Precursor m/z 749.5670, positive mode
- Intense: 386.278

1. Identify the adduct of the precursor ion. [2M+Na]+
2. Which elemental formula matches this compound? C21H37N3O2
3. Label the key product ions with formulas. 386.278 C21H37N3NaO2+
4. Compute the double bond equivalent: 5
5. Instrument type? Bruker timsTOF Pro 2
6. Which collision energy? 40 eV
7. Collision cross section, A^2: 277.5
